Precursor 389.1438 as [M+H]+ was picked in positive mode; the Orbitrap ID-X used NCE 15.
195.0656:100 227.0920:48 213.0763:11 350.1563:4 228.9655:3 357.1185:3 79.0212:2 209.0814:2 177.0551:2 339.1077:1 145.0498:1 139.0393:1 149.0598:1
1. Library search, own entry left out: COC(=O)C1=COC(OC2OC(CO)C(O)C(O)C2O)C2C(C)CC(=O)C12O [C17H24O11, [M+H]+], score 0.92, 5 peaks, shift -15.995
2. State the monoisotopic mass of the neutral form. 388.1369
3. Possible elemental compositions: C16H25ClF4N2S (+0.5 ppm), C11H22F6N4O2S (-0.6 ppm), C17H24O10 (-1.1 ppm), C11H25N4O9P (+1.6 ppm), C20H27Cl2FO2 (-1.8 ppm); 63 CHNOPSFCl formulas within 5 ppm
4. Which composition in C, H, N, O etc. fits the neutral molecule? C17H24O10
5. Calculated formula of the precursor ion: C17H25O10+
6. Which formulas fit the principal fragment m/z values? 227.0920 C11H15O5+; 213.0763 C10H13O5+; 195.0656 C10H11O4+
7. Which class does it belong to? Lipids and lipid-like molecules > Prenol lipids > Terpene glycosides
8. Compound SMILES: COC(=O)C1=COC(OC2OC(CO)C(O)C(O)C2O)C2C(C)CC(=O)C12
9. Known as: Verbenalin
10. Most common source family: Verbenaceae
